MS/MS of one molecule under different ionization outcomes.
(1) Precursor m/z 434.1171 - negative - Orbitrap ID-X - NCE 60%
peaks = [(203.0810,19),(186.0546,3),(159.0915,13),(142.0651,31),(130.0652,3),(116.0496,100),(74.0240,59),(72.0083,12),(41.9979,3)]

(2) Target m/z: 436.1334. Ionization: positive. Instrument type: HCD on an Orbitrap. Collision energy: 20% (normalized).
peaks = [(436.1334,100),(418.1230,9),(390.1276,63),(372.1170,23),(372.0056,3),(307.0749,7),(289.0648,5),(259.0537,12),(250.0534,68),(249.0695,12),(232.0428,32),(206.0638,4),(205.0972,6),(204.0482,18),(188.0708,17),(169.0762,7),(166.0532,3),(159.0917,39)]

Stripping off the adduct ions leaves 435.1244 from 434.1171 as [M-H]-, 435.1261 from 436.1334 as [M+H]+.
FORMULA: C23H21N3O4S
FRAGMENTS: from the [M+H]+ precursor, 390.1276 C22H20N3O2S+; 372.1170 C22H18N3OS+; 232.0428 C12H10NO2S+; 204.0482 C11H10NOS+; 159.0917 C10H11N2+
SMILES: C(C(=O)NC(Cc1c[nH]c2ccccc12)C(=O)O)c1csc(-c2cccc(OC)c2)n1
